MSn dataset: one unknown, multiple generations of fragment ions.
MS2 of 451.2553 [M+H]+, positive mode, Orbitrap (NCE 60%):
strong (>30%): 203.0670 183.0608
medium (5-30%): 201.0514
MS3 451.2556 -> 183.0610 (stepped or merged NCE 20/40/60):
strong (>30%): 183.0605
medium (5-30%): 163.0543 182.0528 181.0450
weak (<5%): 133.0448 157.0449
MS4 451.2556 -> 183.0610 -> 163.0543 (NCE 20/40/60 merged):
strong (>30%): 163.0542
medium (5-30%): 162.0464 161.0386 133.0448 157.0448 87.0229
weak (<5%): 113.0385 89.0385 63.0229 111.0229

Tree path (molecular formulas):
C28H33F2N2O+ -(C15H25FN2O)-> C13H8F+ -(FH)-> C13H7+
Formula: C28H32F2N2O
Class: Benzene and substituted derivatives / Diphenylmethanes
Name: Vanoxerine
Smiles: Fc1ccc(C(OCCN2CCN(CCCc3ccccc3)CC2)c2ccc(F)cc2)cc1
